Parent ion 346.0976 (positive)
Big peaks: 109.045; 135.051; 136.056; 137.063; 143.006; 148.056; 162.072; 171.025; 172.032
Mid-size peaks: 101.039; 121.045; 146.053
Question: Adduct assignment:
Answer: [M+H]+
Question: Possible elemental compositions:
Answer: C10H18F3N5OS2 (-0.5 ppm), C12H13F6N3O2 (-2.5 ppm), C14H17ClFN3O4 (+3.4 ppm); 86 CHNOPSFCl formulas within 10 ppm
Question: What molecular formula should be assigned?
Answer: C14H17ClFN3O4
Question: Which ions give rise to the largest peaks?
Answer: 148.056 C9H7FN+, 143.006 C7H5ClF+, 136.056 C8H7FN+
Question: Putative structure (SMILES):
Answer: NC(=O)NC(CO)C(=O)N1CCOC(c2ccc(F)cc2Cl)C1
Question: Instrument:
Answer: Bruker timsTOF Pro 2
Question: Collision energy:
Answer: 60 eV
Question: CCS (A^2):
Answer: 177.3
